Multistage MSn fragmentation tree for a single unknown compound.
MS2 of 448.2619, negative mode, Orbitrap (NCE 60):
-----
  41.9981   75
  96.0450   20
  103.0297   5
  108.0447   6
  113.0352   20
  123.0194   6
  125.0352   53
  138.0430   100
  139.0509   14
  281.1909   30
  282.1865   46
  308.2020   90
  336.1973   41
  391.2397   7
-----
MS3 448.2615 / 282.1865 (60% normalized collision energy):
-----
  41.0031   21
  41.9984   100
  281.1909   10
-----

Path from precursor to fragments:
C27H34N3O3-, minus C8H10N2O2 gives C19H24NO-
ADDUCT: [M-H]-
FORMULA: C27H35N3O3
SMILES: Cc1ccc(C23CC4CC(CC(C(=O)N5CCC6(CC5)NC(=O)N(C)C6=O)(C4)C2)C3)cc1C
